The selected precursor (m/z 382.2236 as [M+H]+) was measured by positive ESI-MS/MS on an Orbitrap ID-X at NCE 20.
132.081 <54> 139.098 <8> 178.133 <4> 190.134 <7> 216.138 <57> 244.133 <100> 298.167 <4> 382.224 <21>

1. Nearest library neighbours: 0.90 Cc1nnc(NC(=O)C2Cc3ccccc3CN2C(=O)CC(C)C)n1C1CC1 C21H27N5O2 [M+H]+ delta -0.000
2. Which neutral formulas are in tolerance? C21H27N5O2 (-0.4 ppm), C18H33F2NO3S (+3.7 ppm), C14H32FN7S2 (+4.9 ppm); 18 CHNOPSFCl formulas within 5 ppm
3. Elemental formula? C21H27N5O2
4. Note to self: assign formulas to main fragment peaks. 298.167 C16H20N5O+; 244.133 C15H18NO2+; 216.138 C14H18NO+; 139.098 C6H11N4+; 132.081 C9H10N+
5. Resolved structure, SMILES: Cc1nnc2n1CCN(C(=O)C1Cc3ccccc3CN1C(=O)CC(C)C)C2
